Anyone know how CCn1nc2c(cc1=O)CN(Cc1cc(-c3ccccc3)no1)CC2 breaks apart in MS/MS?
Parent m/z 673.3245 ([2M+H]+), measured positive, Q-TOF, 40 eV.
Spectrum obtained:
mz: 168.035, h: 3
mz: 168.101, h: 16
mz: 192.113, h: 23, label: C10H14N3O+
mz: 337.167, h: 100, label: C19H21N4O2+
Collision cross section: 249.4
